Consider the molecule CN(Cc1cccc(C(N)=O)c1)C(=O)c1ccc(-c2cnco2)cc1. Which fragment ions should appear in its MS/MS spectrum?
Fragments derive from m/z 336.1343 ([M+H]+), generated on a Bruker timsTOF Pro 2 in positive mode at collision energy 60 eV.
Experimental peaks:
DOMINANT (over 30%): 172.0397	144.0447	134.0604	116.0501	106.0656	89.0387	79.0542	77.0385
INTERMEDIATE (5 to 30%): 135.0443	117.0340	91.0545	78.0338
CCS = 184.0
